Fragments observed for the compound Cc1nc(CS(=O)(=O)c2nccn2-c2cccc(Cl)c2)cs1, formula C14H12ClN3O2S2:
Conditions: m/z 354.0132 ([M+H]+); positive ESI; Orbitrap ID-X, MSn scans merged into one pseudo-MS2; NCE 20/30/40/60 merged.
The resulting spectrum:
290.0515(70) 249.0248(7) 216.0449(13) 156.0680(7) 130.0320(14) 112.0214(100)(C5H6NS+) 70.9949(78) 44.9794(44)
